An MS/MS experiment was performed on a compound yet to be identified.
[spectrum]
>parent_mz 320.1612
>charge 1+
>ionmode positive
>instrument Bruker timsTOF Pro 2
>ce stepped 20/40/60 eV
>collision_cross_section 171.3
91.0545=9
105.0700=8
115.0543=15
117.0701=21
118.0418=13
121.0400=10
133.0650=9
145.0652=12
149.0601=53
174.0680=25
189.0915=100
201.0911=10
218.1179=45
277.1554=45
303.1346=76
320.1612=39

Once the [M+H]+ adduct is accounted for, M = 320.1612 - 1.0073 = 319.1539 Da.
At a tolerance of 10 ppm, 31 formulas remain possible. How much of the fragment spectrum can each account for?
C9H21N9O2S +0.1 ppm, 94%
C16H21N3O4 +2.2 ppm, 100%
C11H22ClN7O2 +4.9 ppm, 73%
C10H22N7O3P +5.5 ppm, 94%
C9H18FN9O3 +7.1 ppm, 70%
Preferred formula C16H21N3O4 -- +2.2 ppm, RDBE 8, strongest fragment support.
Fragment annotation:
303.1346 C16H19N2O4+, loss of ammonia (H3N)
277.1554 C15H21N2O3+, loss of isocyanic acid (CHNO)
218.1179 C13H16NO2+, loss of C3H6N2O2
189.0915 C12H13O2+, loss of C4H9N3O2
149.0601 C9H9O2+, loss of C7H13N3O2
145.0652 C10H9O+, loss of C6H13N3O3
118.0418 C6H4N3+, loss of C10H18O4
117.0701 C9H9+, loss of C7H13N3O4
115.0543 C9H7+, loss of C7H15N3O4
Likely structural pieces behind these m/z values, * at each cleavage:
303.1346 *C(=O)NC(=O)CCN1CCCC1c1cccc2c1OCCO2
277.1554 *NC(=O)CCN1CCCC1c1cccc2c1OCCO2
218.1179 *CN1CCCC1c1cccc2c1OCCO2
189.0915 *CCCC(*)c1cccc2c1OCCO2
This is {3-[2-(2,3-dihydro-1,4-benzodioxin-5-yl)pyrrolidin-1-yl]propanoyl}urea (C16H21N3O4): NC(=O)NC(=O)CCN1CCCC1c1cccc2c1OCCO2
